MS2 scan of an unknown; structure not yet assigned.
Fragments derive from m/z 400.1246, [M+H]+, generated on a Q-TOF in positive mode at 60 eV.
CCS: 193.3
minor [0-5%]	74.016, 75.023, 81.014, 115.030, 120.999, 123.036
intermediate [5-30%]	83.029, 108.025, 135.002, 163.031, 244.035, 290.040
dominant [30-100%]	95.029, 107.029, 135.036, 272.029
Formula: C19H18FN5O2S. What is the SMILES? CNC(=O)C1CCCN1C(=O)c1nc(-c2cccs2)n(-c2cccc(F)c2)n1.
